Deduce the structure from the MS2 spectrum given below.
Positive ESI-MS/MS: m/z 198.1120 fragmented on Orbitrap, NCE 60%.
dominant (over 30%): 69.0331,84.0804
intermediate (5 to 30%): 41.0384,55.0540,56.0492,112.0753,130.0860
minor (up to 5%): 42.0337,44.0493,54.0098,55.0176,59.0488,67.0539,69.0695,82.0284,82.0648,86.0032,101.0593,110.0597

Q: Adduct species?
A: [M+H]+
Q: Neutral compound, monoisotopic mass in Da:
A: 197.1052
Q: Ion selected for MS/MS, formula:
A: C10H16NO3+
Q: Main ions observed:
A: 112.0753 C6H10NO+; 84.0804 C5H10N+; 69.0331 C4H5O+
Q: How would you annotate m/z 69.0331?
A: C4H5O+
Q: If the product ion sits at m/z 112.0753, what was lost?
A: C4H6O2
Q: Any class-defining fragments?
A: 84.0804 = tetrahydropyridinium (piperidine type)
Q: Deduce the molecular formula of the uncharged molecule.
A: C10H15NO3
Q: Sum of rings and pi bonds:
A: 4
Q: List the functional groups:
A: carboxylic acid; amide; piperidine
Q: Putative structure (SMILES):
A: O=C(O)C1CCCN(C(=O)C2CC2)C1
